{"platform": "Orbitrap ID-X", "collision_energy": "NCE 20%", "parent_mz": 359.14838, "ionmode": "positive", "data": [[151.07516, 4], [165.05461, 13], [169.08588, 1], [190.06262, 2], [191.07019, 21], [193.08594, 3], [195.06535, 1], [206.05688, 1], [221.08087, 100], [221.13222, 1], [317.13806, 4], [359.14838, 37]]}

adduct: [M+H]+
neutral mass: 358.1416
candidate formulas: C20H22O6 (-1.5 ppm), C15H31ClO3S2 (+2.2 ppm), C18H22ClF3N2 (-3.5 ppm); 41 CHNOPSFCl formulas within 5 ppm
formula: C20H22O6
precursor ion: C20H23O6+
class: Linear 1,3-diarylpropanoids / Chalcones and dihydrochalcones
groups: ketone, methoxy, benzene ring
smiles: COc1ccc(C(=O)C=Cc2cc(OC)c(OC)c(OC)c2)cc1OC
name: MD2-IN-1
